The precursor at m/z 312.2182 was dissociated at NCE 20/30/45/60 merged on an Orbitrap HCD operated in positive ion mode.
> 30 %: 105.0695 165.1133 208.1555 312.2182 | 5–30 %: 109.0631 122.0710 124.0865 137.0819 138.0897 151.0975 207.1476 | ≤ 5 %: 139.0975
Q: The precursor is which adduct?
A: [M+H]+
Q: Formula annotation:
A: C18H25N5
Q: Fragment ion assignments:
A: 208.1555 C10H18N5+; 165.1133 C8H13N4+; 138.0897 C6H10N4+; 109.0631 C5H7N3+; 105.0695 C8H9+
Q: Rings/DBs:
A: 9
Q: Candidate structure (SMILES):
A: CC(c1ccccc1)N1CCN(c2ccc(N(C)C)nn2)CC1
Q: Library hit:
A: N,N-dimethyl-6-[4-(1-phenylethyl)piperazin-1-yl]pyridazin-3-amine
